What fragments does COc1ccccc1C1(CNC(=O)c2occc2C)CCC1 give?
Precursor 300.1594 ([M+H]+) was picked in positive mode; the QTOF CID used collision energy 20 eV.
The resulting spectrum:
m/z (Th)	121.0652	175.1122	126.0553	300.1597	109.0287	192.1021	91.0544	67.0541
Relative	100.0	63.8	24.1	19.7	13.4	8.0	4.1	2.9
ion	C8H9O+	C12H15O+	C6H8NO2+	C18H22NO3+	C6H5O2+	C11H14NO2+	C7H7+	C5H7+
